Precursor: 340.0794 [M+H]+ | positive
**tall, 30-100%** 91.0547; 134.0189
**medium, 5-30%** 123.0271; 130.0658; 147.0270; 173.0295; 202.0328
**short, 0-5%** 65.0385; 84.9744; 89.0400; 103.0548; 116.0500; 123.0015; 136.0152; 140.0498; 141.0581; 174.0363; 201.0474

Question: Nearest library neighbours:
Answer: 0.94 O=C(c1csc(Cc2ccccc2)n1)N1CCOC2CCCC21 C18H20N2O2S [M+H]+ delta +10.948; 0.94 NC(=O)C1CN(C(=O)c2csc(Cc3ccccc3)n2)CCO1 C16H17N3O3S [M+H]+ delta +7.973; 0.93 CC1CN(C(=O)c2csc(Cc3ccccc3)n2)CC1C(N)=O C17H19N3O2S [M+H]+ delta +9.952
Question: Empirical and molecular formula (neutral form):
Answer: C14H17N3O3S2
Question: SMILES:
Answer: CS(=O)(=O)NCCNC(=O)c1csc(Cc2ccccc2)n1
Question: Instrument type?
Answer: Bruker timsTOF Pro 2
Question: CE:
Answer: 60 eV
Question: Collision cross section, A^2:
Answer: 174.8
